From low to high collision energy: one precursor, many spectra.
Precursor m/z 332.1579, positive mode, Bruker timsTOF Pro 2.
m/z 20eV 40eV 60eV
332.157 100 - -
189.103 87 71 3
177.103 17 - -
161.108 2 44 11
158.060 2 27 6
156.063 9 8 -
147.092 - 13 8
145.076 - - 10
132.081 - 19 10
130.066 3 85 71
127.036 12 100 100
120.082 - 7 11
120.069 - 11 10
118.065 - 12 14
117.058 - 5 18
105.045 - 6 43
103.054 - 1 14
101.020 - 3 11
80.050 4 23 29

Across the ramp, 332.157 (C18H20F2N3O+) is the base peak at the low end and 127.036 (C7H5F2+) at the high end.
{"adduct": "[M+H]+", "fragments": "189.103 C11H13N2O+, 177.103 C10H13N2O+, 161.108 C10H13N2+, 158.060 C10H8NO+, 145.076 C9H9N2+, 132.081 C9H10N+, 127.036 C7H5F2+, 120.069 C7H8N2+", "formula": "C18H19F2N3O", "name": "(4S,5R)-4-({[(2,3-difluorophenyl)methyl]amino}methyl)-1-methyl-5-(pyridin-4-yl)pyrrolidin-2-one", "smiles": "CN1C(=O)CC(CNCc2cccc(F)c2F)C1c1ccncc1"}
